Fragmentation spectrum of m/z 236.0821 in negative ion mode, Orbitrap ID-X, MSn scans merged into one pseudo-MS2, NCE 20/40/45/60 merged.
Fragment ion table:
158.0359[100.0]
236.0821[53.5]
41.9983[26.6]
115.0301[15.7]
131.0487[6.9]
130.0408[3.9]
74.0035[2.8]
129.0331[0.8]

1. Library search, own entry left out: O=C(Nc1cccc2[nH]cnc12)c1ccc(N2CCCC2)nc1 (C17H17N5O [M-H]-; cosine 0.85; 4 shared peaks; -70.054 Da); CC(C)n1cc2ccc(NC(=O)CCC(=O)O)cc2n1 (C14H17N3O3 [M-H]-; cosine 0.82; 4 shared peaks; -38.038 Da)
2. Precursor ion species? [M-H]-
3. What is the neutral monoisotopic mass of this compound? 237.0902
4. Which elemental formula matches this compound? C14H11N3O
5. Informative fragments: 41.9983 = cyanate
6. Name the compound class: Organoheterocyclic compounds / Pyrrolopyridines
7. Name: OAC1
8. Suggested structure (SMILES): O=C(Nc1cc2cc[nH]c2cn1)c1ccccc1
